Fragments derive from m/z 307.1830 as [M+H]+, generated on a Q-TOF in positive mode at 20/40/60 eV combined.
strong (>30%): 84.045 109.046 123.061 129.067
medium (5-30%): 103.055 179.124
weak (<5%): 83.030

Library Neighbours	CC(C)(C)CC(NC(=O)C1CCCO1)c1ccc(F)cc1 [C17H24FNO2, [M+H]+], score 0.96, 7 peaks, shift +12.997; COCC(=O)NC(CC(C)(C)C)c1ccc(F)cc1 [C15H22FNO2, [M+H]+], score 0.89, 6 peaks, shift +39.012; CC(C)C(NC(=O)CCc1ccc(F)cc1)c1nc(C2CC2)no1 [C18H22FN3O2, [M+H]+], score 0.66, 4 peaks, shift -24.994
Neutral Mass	306.1744
Formula	C17H23FN2O2
Fragments	179.124 C12H16F+; 129.067 C5H9N2O2+; 123.061 C8H8F+; 109.046 C7H6F+; 84.045 C4H6NO+
Diagnostic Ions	109.046 = fluorobenzyl
Smiles	CC(C)(C)CC(NC(=O)C1CCC(=O)N1)c1ccc(F)cc1
